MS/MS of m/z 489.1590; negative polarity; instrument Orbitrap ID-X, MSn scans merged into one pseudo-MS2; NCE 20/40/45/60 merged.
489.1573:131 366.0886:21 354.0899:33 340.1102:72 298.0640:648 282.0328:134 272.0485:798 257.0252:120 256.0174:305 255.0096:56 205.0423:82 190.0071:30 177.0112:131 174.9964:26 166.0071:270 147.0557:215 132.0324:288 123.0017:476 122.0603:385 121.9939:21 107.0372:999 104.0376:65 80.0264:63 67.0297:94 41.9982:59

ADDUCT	[M-H]-
FORMULA	C26H26N4O4S
FRAGMENTS	298.0640 C15H12N3O2S-; 282.0328 C14H8N3O2S-; 272.0485 C13H10N3O2S-; 256.0174 C12H6N3O2S-; 177.0112 C8H5N2OS-; 166.0071 C6H4N3OS-; 123.0017 C5H3N2S-; 122.0603 C7H8NO-
DIAGNOSTIC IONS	41.9982 = cyanate
CLASS	Organoheterocyclic compounds > Thienopyrimidines
SMILES	COc1cccc(NC(=O)C2CCCN(c3nc4ccsc4c(=O)n3-c3cccc(OC)c3)C2)c1
NAME	N-(3-METHOXYPHENYL)-1-[3-(3-METHOXYPHENYL)-4-OXO-3H,4H-THIENO[3,2-D]PYRIMIDIN-2-YL]PIPERIDINE-3-CARBOXAMIDE
